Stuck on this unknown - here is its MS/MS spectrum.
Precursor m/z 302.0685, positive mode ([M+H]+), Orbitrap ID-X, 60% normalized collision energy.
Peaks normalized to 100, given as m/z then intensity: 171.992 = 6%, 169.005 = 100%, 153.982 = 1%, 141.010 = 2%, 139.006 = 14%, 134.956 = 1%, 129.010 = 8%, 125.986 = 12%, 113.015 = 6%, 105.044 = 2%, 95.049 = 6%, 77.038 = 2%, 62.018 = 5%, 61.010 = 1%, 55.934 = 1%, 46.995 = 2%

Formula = C15H12ClN3O2
Smiles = COc1ccc(Cl)cc1C(=O)Nc1nc2ccccc2[nH]1
